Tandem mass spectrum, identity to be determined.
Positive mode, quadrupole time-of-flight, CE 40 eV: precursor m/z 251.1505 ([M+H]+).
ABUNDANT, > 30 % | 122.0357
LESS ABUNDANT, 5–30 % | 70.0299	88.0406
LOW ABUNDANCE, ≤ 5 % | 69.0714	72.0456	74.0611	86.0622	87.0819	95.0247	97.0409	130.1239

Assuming [M+H]+, what neutral mass results? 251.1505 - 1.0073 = 250.1432 Da.
Q: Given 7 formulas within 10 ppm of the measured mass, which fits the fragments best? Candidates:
C12H18N4O2 +1.0 ppm, 99%
C9H19FN4O3 -3.6 ppm, 99%
C7H19ClN8 +4.4 ppm, 71%
C10H23N2O3P -5.6 ppm, 98%
C11H23ClN2O2 -6.3 ppm, 83%
Tie-break: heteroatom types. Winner C12H18N4O2 (+1.0 ppm, RDBE 6); runner-up C9H19FN4O3 needs more element kinds.
Going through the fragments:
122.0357 C5H4N3O+, loss of C7H15NO
97.0409 C4H5N2O+, loss of C8H14N2O
88.0406 C3H6NO2+, loss of C9H13N3
74.0611 C3H8NO+, loss of C9H11N3O
70.0299 C3H4NO+, loss of C9H15N3O
Annotated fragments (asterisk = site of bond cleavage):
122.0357 *C(=O)Nc1ccnnc1
Final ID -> c1cnncc1NC(=O)N1CCOC(C(C)C)C1 | C12H18N4O2
